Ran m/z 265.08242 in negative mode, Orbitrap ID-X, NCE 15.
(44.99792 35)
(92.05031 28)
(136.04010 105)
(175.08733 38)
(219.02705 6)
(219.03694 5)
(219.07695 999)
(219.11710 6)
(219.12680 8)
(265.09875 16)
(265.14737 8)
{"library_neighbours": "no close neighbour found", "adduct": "[M+HCOO]-", "formula": "C11H12N2O3", "smiles": "O=C(Nc1ccc(C(=O)O)cc1)NC1CC1"}
